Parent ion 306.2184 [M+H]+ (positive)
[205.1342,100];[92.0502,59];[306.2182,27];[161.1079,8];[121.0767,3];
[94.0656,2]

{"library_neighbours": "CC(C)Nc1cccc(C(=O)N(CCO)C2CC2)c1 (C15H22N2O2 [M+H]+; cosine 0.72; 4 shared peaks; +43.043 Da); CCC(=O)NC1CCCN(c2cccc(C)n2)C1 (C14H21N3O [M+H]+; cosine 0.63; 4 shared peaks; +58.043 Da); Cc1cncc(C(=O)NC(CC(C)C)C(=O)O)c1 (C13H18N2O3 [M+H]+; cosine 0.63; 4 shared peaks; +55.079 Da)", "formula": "C17H27N3O2", "fragments": "205.1342 C12H17N2O+, 161.1079 C10H13N2+, 92.0502 C6H6N+", "smiles": "CCN(CC)C(=O)CN(Cc1cccnc1)CC1CCCO1", "instrument": "Bruker timsTOF Pro 2", "collision_energy": "20/40/60 eV combined", "ccs": "173.9"}
